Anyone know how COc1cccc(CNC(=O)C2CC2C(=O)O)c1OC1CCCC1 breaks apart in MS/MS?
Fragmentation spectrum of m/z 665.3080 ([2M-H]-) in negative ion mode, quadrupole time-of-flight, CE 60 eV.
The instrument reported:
84.0458 577 C4H6NO-
108.0230 22 C6H4O2-
110.0249 93 C5H4NO2-
121.0302 26 C7H5O2-
123.0441 88 C7H7O2-
128.0355 999 C5H6NO3-
136.0412 79
140.0359 38 C6H6NO3-
142.0506 67 C6H8NO3-
152.0717 32 C8H10NO2-
196.0984 691
220.0987 631 C12H14NO3-
264.0877 367 C13H14NO5-
332.1509 475 C18H22NO5-
